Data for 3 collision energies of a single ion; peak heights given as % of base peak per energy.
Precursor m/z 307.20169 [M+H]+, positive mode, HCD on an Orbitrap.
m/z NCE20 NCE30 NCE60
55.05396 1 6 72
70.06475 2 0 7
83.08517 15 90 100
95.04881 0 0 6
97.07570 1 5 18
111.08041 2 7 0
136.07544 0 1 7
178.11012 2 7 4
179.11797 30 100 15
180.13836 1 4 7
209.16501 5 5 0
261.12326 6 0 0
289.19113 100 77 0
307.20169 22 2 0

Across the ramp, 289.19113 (C17H25N2O2+) is the base peak at the low end and 83.08517 (C6H11+) at the high end.
{"fragments": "289.19113 C17H25N2O2+, 179.11797 C10H15N2O+, 97.07570 C5H9N2+, 83.08517 C6H11+, 55.05396 C4H7+", "formula": "C17H26N2O3", "smiles": "C(=O)(C1CCCCC1)N1CCN(CC(O)c2ccco2)CC1"}
